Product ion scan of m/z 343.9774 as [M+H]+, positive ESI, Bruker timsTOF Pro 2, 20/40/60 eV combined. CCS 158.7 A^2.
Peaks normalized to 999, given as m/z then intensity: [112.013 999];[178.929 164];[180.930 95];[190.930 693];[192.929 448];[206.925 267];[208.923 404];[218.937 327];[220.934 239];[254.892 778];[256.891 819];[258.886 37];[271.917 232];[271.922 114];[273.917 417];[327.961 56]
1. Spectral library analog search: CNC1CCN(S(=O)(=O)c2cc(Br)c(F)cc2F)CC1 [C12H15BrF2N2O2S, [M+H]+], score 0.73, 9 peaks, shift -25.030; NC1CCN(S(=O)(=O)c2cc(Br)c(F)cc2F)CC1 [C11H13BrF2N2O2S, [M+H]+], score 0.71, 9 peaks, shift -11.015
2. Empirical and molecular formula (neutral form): C10H12BrF2NO3S
3. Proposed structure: CCC(CO)NS(=O)(=O)c1ccc(F)c(Br)c1F
